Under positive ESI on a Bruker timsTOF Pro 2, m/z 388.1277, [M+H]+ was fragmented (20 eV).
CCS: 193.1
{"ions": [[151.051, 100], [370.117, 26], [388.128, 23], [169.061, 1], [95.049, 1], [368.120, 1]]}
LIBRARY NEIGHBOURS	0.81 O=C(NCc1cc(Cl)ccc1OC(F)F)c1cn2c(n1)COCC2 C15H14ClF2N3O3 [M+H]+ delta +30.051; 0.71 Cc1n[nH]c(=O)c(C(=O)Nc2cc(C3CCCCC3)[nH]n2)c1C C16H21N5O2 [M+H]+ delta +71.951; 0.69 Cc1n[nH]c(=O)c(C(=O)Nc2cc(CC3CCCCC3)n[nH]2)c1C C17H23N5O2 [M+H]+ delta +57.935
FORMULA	C20H16F3N3O2
FRAGMENTS	370.117 C20H15F3N3O+, 151.051 C7H7N2O2+
SMILES	Cc1n[nH]c(=O)c(C(=O)Nc2ccc(-c3ccccc3)c(C(F)(F)F)c2)c1C
NAME	5,6-dimethyl-3-oxo-N-[2-(trifluoromethyl)-[1,1'-biphenyl]-4-yl]-2,3-dihydropyridazine-4-carboxamide
